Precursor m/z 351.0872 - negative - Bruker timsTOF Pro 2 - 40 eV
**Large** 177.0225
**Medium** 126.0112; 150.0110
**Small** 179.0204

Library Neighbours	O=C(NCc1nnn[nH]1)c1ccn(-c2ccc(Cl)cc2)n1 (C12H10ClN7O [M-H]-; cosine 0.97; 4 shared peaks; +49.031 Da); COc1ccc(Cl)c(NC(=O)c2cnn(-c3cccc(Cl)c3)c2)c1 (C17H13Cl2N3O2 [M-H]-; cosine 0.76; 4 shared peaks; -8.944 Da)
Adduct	[M+HCOO]-
Neutral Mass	306.0884
Formula	C14H15ClN4O2
Fragments	177.0225 C9H6ClN2-
Groups	amide, benzene ring, pyrazole, aryl chloride
Smiles	CC(=O)NCCNC(=O)c1cnn(-c2ccc(Cl)cc2)c1
Name	N-(2-{[1-(4-chlorophenyl)-1H-pyrazol-4-yl]formamido}ethyl)acetamide
